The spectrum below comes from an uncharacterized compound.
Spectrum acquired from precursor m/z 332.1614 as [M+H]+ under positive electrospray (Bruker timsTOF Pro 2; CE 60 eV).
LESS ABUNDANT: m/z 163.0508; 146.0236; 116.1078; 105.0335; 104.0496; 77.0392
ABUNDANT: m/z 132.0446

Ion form [M+H]+; neutral M computed as 332.1614 - 1.0073 = 331.1541.
A 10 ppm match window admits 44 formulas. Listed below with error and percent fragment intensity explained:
C17H21N3O4 +2.8 ppm, 100%
C15H18FN7O -4.7 ppm, 100%
C17H21F4NO -5.4 ppm, 95%
C11H22N7O3P +5.9 ppm, 100%
C17H22ClN5 -6.8 ppm, 95%
Tie-break: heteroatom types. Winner C17H21N3O4 (+2.8 ppm, RDBE 9); runner-up C15H18FN7O needs more element kinds.
Can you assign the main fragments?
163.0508 C8H7N2O2+, loss of C9H15NO2
146.0236 C8H4NO2+, loss of C9H18N2O2
116.1078 C6H14NO+, loss of C11H8N2O3
77.0392 C6H5+, loss of C11H17N3O4; phenyl
Bond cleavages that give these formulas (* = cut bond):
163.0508 *n1c(=O)[nH]c(=O)c2ccccc21
116.1078 *N1CCOC(CC)C1
The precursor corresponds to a C17H21N3O4 species with structure c1cccc2c1c(=O)[nH]c(=O)n2CCC(=O)N1CCOC(CC)C1.
